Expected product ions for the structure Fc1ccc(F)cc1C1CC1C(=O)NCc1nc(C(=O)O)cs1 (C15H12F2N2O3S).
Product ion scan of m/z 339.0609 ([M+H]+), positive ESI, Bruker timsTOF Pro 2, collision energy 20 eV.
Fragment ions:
over 30%	181.0469 [C10H7F2O+]
5 to 30%	141.0125, 141.9966, 153.0520 [C9H7F2+], 159.0233, 321.0521 [C15H11F2N2O2S+], 339.0613 [C15H13F2N2O3S+]
CCS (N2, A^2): 176.7
